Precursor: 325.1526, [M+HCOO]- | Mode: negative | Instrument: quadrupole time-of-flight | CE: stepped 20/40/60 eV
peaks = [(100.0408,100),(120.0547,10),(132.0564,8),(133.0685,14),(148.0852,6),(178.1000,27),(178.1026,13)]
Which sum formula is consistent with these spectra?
C13H20N4O3
Any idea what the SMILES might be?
N(C(=O)NCC(C)O)c1ccc(N2CCOCC2)nc1
